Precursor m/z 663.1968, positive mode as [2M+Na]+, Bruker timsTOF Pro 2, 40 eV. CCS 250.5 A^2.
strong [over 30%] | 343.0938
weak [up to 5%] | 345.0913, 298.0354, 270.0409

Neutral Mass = 320.1040
Formula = C15H17ClN4O2
Smiles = CC(NC(=O)c1ccn(-c2cccc(Cl)c2)n1)C(=O)N(C)C
Name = 2-{[1-(3-chlorophenyl)-1H-pyrazol-3-yl]formamido}-N,N-dimethylpropanamide
